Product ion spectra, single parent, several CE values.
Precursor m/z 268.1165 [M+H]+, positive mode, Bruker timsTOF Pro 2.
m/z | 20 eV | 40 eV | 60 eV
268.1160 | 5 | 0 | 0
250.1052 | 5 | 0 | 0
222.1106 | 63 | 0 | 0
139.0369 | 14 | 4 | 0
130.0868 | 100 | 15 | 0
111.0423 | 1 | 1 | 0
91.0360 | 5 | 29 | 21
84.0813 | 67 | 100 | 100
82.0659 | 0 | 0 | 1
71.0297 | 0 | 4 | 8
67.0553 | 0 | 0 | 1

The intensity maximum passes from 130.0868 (C6H12NO2+) at low energy to 84.0813 (C5H10N+) at high energy.
Formula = C11H16F3NO3
Smiles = CC(CC(=O)N1CCCCC1C(=O)O)C(F)(F)F
